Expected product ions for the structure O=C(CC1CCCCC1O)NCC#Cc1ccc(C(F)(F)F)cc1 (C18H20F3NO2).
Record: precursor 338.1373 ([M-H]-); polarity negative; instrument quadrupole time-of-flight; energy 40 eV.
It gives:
above 30% of base peak: 169.027 [C9H4F3-]. 5-30%: 159.042	178.047 [C10H6F2N-]	225.041 [C11H6F3NO-]. below 5%: 145.027 [C7H4F3-]	149.021 [C9H3F2-]	179.096 [C10H13NO2-]	180.063 [C10H8F2N-]	198.056.
Collision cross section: 187.5
